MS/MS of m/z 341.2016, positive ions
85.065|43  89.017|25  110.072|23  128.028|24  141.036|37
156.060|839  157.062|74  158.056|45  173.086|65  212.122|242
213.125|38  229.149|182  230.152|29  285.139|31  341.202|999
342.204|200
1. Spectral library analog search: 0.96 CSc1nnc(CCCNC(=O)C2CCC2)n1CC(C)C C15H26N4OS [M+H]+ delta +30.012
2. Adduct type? [M+H]+
3. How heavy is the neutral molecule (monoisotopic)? 340.1933
4. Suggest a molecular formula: C16H28N4O2S
5. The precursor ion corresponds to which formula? C16H29N4O2S+
6. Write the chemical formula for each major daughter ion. 229.149 C10H21N4S+, 212.122 C10H18N3S+, 173.086 C6H13N4S+, 156.060 C6H10N3S+, 85.065 C5H9O+
7. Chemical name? N-{3-[4-(2-methylpropyl)-5-(methylsulfanyl)-4H-1,2,4-triazol-3-yl]propyl}oxane-4-carboxamide
8. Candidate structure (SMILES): CSc1nnc(CCCNC(=O)C2CCOCC2)n1CC(C)C
9. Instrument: Bruker timsTOF Pro 2
10. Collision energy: stepped 20/40/60 eV
11. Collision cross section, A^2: 188.0
